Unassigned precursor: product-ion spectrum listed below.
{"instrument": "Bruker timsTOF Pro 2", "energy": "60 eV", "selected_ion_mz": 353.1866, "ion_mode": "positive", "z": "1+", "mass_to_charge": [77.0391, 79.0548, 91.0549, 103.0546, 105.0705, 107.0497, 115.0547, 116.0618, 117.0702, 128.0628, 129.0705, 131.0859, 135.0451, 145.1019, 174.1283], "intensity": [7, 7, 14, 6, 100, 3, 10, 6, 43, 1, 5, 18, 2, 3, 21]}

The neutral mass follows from [M+H]+ as 353.1866 - 1.0073 = 352.1793 Da.
Elemental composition C21H24N2O3 (+1.8 ppm, RDBE 11), picked from 50 formulas within 10 ppm.
Given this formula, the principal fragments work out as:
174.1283 C12H16N+, loss of C9H9NO3
131.0859 C10H11+, loss of C11H14N2O3
117.0702 C9H9+, loss of C12H16N2O3
116.0618 C9H8+, loss of C12H17N2O3
115.0547 C9H7+, loss of C12H18N2O3
105.0705 C8H9+, loss of C13H16N2O3
91.0549 C7H7+, loss of C14H18N2O3; benzyl/tropylium
79.0548 C6H7+, loss of C15H18N2O3
77.0391 C6H5+, loss of C15H20N2O3; phenyl
Putative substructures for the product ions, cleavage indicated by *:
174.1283 *C(C)N1CCCc2ccccc2C1
131.0859 *CCCc1ccccc1C*
With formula C21H24N2O3, the structure that explains the spectrum is C(=O)(NCc1ccc(C(=O)O)cc1)C(C)N1CCCc2ccccc2C1.
